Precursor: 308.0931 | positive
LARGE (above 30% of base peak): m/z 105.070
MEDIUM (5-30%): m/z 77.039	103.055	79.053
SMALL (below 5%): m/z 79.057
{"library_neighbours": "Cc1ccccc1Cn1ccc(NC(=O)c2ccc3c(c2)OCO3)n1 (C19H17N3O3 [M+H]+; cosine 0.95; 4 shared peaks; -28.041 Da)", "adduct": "[M+Na]+", "formula": "C13H19NO4S", "precursor_ion": "C13H19NNaO4S+", "groups": "carboxylic acid, sulfonamide, benzene ring", "name": "2-[N-propyl(4-methylphenyl)methanesulfonamido]acetic acid", "smiles": "C(c1ccc(C)cc1)S(=O)(=O)N(CCC)CC(=O)O", "instrument": "Bruker timsTOF Pro 2", "collision_energy": "40 eV", "ccs": "171.3"}
